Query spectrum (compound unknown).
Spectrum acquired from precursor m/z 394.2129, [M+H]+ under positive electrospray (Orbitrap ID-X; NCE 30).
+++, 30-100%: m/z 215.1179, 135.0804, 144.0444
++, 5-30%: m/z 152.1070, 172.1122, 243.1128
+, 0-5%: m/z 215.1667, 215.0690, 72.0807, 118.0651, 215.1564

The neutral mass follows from [M+H]+ as 394.2129 - 1.0073 = 393.2056 Da.
Candidates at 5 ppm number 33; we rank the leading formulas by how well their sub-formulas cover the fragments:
C23H27N3O3 +1.0 ppm, 100%
C20H28FN3O4 -1.9 ppm, 100%
C18H28ClN7O +3.1 ppm, 100%
Result: C23H27N3O3 (+1.0 ppm, RDBE 12). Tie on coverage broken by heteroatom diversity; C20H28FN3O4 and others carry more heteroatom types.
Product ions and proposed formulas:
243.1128 C14H15N2O2+, loss of C9H13NO
215.1179 C13H15N2O+, loss of C10H13NO2
172.1122 C12H14N+, loss of C11H14N2O3
152.1070 C9H14NO+, loss of C14H14N2O2
144.0444 C9H6NO+, loss of C14H22N2O2
135.0804 C9H11O+, loss of C14H17N3O2
Substructures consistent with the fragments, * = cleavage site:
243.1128 *C(=O)C(NC(=O)c1cc2ccccc2[nH]1)C(C)C
215.1179 *C(NC(=O)c1cc2ccccc2[nH]1)C(C)C
152.1070 *NCCc1ccc(OC)cc1
144.0444 *C(=O)c1cc2ccccc2[nH]1
Predicted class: Carboxylic acids and derivatives
Answer: EiM08-08651; C23H27N3O3; c1ccc2[nH]c(C(=O)NC(C(=O)NCCc3ccc(OC)cc3)C(C)C)cc2c1
